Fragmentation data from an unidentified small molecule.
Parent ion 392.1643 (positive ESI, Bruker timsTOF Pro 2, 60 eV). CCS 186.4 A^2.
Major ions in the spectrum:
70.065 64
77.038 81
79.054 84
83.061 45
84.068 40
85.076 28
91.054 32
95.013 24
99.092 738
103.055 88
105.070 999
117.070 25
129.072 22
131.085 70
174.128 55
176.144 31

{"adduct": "[M+H]+", "formula": "C19H25N3O4S", "groups": "amide, tertiary amine, sulfonamide, benzene ring, piperazine, furan", "smiles": "Cc1ccccc1CCCN1CCN(S(=O)(=O)c2ccc(C(N)=O)o2)CC1"}
